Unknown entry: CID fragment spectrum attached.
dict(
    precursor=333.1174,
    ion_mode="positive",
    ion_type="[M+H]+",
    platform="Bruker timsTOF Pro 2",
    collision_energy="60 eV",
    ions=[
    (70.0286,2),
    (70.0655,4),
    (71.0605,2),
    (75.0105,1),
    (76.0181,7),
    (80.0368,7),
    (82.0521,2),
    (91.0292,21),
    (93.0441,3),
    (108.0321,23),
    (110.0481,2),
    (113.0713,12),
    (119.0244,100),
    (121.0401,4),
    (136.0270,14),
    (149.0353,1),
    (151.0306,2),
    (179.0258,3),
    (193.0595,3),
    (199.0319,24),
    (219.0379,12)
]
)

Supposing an [M+H]+ ion, M works out to 333.1174 - 1.0073 = 332.1101 Da.
Accurate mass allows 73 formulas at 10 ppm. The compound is C13H15F3N4O3 (+1.5 ppm, 7 rings plus double bonds).
Going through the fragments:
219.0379 C8H6F3N2O2+, loss of C5H10N2O
199.0319 C8H5F2N2O2+, loss of C5H11FN2O
136.0270 C6H4N2O2+, loss of C7H12F3N2O
119.0244 C6H3N2O+, loss of C7H13F3N2O2
113.0713 C5H9N2O+, loss of C8H7F3N2O2
108.0321 C5H4N2O+, loss of C8H12F3N2O2
91.0292 C5H3N2+, loss of C8H13F3N2O3
Cleaved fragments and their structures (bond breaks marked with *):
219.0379 *C(=O)Nc1ccnc(OCC(F)(F)F)c1
136.0270 *Oc1cc(NC(*)=O)ccn1
119.0244 *C(=O)Nc1ccnc(*)c1
113.0713 *N1CCNC(=O)C1C
These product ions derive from CC1C(=O)NCCN1C(=O)Nc1ccnc(OCC(F)(F)F)c1, molecular formula C13H15F3N4O3.
